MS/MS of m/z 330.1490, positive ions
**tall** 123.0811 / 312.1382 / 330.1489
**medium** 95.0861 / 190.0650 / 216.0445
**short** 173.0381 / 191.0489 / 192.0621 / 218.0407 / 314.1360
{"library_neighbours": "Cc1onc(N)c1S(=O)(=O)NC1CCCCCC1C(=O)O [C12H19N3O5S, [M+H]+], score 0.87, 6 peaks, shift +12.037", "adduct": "[M+H]+", "candidate_formulas": "C14H23N3O4S (+2.4 ppm), C9H24ClN7O2S (+5.0 ppm), C11H21F2N3O6 (+5.7 ppm), C13H26F2NO2PS (+8.3 ppm), C14H20FN3O5 (+9.2 ppm); 48 CHNOPSFCl formulas within 10 ppm", "formula": "C14H23N3O4S", "fragments": "312.1382 C14H22N3O3S+, 216.0445 C7H10N3O3S+, 173.0381 C6H9N2O2S+, 123.0811 C8H11O+, 95.0861 C7H11+", "smiles": "CC(C)c1nc(S(=O)(=O)NC2CCCCCC2C(=O)O)c[nH]1", "name": "rac-(1R,2S)-2-[2-(propan-2-yl)-1H-imidazole-4-sulfonamido]cycloheptane-1-carboxylic acid", "instrument": "Bruker timsTOF Pro 2", "collision_energy": "20 eV", "ccs": "176.1"}
